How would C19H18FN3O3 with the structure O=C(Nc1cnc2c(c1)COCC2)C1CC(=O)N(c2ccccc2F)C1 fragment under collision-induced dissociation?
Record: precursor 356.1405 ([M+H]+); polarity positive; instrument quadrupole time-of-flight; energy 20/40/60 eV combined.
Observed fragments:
[121.0764,4] C7H9N2+;[124.0563,22] C7H7FN+;[147.0558,5] C8H7N2O+;[151.0873,6];[175.0874,18];[177.0663,5] C9H9N2O2+;[203.0826,10];[205.0980,62];[215.0822,6];[233.0929,32] C12H13N2O3+;[245.0922,6] C13H13N2O3+;[356.1419,100] C19H19FN3O3+
CCS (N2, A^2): 185.2
